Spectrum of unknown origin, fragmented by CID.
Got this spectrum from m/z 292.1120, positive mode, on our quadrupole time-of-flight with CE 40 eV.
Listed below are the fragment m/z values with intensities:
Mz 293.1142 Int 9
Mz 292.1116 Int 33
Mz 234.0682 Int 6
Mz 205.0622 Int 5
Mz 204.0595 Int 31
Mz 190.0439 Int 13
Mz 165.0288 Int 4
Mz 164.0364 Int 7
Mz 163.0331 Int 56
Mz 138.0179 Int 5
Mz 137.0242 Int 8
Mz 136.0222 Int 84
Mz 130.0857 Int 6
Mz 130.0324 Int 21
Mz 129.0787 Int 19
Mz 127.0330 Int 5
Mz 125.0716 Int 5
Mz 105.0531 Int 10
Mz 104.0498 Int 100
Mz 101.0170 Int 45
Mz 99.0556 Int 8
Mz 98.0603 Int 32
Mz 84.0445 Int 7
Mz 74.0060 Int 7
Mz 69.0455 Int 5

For [M+H]+ the neutral molecule weighs 292.1120 - 1.0073 = 291.1047.
35 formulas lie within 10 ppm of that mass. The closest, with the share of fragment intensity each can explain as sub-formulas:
C11H18FN3O3S -1.9 ppm, 74%
C14H17N3O2S +2.0 ppm, 91%
C12H22NO3PS -3.7 ppm, 58%
C12H19FNO4P +4.0 ppm, 68%
Highest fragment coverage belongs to C14H17N3O2S, which deviates by +2.0 ppm and has RDBE 8.
Can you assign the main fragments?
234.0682 C11H12N3OS+, loss of C3H6O
204.0595 C10H10N3S+, loss of C4H8O2
190.0439 C9H8N3S+, loss of C5H10O2
163.0331 C8H7N2S+, loss of C6H11NO2
129.0787 C6H11NO2+, loss of C8H7N2S
98.0603 C5H8NO+, loss of C9H10N2OS
84.0445 C4H6NO+, loss of C10H12N2OS
Assigned: 2-(methoxymethyl)-4-(3-phenyl-1,2,4-thiadiazol-5-yl)morpholine / C14H17N3O2S / COCC1CN(c2nc(-c3ccccc3)ns2)CCO1
Mirror-image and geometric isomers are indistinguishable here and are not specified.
